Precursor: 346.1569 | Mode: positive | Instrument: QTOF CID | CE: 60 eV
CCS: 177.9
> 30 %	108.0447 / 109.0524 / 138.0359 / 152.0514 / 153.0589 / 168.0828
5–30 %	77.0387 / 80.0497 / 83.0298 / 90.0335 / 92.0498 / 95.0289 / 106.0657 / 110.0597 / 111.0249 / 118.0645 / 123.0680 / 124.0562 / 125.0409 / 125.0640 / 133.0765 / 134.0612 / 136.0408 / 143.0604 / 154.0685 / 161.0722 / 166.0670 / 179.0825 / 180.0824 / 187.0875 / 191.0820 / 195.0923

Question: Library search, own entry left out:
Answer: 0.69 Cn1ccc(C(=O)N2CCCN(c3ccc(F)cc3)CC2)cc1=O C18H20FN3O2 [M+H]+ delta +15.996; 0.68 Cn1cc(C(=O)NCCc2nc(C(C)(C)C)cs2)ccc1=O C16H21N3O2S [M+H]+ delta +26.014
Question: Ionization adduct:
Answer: [M+H]+
Question: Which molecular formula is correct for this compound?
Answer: C18H20FN3O3
Question: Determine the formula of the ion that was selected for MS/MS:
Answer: C18H21FN3O3+
Question: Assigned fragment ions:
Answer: 168.0828 C9H11FNO+; 153.0589 C8H8FNO+; 152.0514 C8H7FNO+; 138.0359 C7H5FNO+; 110.0597 C6H8NO+; 109.0524 C6H7NO+; 108.0447 C6H6NO+; 92.0498 C6H6N+
Question: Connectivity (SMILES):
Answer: COc1ccc(F)c(N2CCN(C(=O)c3cc(C)nc(O)c3)CC2)c1
